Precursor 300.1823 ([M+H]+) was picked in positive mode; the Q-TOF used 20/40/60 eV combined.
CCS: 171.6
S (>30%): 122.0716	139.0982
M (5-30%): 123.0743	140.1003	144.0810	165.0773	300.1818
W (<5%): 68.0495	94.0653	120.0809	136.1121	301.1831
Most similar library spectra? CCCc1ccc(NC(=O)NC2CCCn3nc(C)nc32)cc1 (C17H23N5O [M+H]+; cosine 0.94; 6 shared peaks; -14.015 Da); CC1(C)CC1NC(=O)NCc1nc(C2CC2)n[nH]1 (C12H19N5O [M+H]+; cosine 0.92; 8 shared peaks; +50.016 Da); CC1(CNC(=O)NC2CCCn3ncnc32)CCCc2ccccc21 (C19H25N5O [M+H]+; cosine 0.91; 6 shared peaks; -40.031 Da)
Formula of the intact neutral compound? C16H21N5O
Write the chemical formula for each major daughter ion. 165.0773 C7H9N4O+; 139.0982 C6H11N4+; 122.0716 C6H8N3+
Structural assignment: CC(C)c1ccccc1NC(=O)NC1CCCn2ncnc21
